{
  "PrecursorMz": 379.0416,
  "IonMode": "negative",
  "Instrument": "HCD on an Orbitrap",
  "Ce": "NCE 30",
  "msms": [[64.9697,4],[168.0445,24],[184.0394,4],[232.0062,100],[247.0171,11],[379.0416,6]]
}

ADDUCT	[M-H]-
NEUTRAL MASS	380.0501
PRECURSOR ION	C16H15N2O5S2-
FRAGMENTS	247.0171 C11H7N2O3S-; 64.9697 HO2S-
FORMULA	C16H16N2O5S2
RDBE	10
GROUPS	carboxylic acid, lactam, sulfonamide, thioether, benzene ring
SMILES	c12ccc(S(=O)(=O)NC(CCSC)C(=O)O)c3cccc(c13)C(=O)N2
